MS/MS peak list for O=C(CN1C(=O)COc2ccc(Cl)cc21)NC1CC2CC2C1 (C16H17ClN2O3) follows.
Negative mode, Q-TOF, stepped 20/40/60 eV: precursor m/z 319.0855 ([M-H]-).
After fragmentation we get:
150.009 / 74
150.013 / 48
151.990 / 81
154.007 / 169
168.022 / 108
181.999 / 124
194.003 / 31
196.015 / 121
196.018 / 40
263.096 / 352
291.091 / 1000
319.085 / 459
Collision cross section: 170.9
